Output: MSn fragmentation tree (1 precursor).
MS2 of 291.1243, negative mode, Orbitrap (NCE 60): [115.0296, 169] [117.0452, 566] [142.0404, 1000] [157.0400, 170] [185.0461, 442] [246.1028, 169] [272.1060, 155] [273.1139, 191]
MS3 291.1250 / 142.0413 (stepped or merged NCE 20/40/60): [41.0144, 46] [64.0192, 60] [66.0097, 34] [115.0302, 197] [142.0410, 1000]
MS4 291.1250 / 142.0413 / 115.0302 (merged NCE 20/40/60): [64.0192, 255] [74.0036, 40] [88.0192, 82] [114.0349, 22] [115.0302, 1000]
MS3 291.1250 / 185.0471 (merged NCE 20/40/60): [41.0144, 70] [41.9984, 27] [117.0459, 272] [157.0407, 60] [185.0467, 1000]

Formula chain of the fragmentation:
C17H15N4O-, minus C9H11NO gives C8H4N3-, minus CHN gives C7H3N2-
C17H15N4O-, minus C8H10 gives C9H5N4O-
Which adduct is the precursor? [M-H]-. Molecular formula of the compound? C17H16N4O. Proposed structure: c1(-c2ncn[nH]2)ccccc1NC(=O)c1cc(C)cc(C)c1.
